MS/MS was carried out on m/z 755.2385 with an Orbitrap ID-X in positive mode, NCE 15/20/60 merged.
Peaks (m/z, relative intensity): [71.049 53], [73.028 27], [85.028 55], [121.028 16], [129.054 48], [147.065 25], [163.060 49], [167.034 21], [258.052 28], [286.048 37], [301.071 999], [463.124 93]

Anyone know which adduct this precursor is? [M+H]+. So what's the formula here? C34H42O19. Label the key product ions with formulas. 463.124 C22H23O11+; 301.071 C16H13O6+; 163.060 C6H11O5+; 85.028 C4H5O2+; 71.049 C4H7O+. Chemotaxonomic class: Flavonoid glycosides. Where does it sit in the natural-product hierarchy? Shikimates and Phenylpropanoids > Flavonoids > Flavonols. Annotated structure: COc1cc(O)c2c(=O)c(OC3OC(COC4OC(C)C(O)C(OC5OC(C)C(O)C(O)C5O)C4O)C(O)C(O)C3O)c(-c3ccc(O)cc3)oc2c1. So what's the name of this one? Catharticin.
